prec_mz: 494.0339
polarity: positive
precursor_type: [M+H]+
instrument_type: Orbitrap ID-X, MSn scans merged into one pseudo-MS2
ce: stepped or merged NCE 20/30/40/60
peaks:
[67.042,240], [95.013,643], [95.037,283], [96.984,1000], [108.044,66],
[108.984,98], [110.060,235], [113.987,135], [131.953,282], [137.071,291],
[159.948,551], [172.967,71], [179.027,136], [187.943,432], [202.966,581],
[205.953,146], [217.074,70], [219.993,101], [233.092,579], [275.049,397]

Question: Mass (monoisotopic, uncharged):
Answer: 493.0266
Question: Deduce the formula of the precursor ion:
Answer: C21H18Cl2N3O5S+
Question: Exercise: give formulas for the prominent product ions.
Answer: 233.092 C12H13N2O3+; 202.966 C8H5Cl2O2+; 187.943 C7H2Cl2O2+; 159.948 C6H2Cl2O+; 95.013 C5H3O2+
Question: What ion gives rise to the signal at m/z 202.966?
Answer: C8H5Cl2O2+
Question: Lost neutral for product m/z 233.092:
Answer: C9H5Cl2NO2S
Question: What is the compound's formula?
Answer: C21H17Cl2N3O5S
Question: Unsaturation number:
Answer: 14
Question: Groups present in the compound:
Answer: amide; methoxy; aniline nitrogen; benzene ring; furan; aryl chloride
Question: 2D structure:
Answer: COc1ccc(NC(=O)c2ccco2)cc1NC(=S)NC(=O)c1cc(Cl)cc(Cl)c1OC
